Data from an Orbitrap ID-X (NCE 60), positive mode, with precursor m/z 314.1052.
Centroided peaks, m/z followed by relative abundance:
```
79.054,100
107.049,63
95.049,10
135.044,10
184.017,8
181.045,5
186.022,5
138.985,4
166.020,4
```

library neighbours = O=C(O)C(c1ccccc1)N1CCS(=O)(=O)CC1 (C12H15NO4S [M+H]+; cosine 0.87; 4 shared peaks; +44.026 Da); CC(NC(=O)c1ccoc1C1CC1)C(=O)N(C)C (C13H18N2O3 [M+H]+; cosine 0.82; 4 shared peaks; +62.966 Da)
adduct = [M+H]+
formula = C14H19NO5S
fragments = 186.022 C7H8NO3S+, 135.044 C8H7O2+, 107.049 C7H7O+, 95.049 C6H7O+, 79.054 C6H7+
rdbe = 6
smiles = COC(=O)COc1ccc(S(=O)(=O)NC2CCCC2)cc1
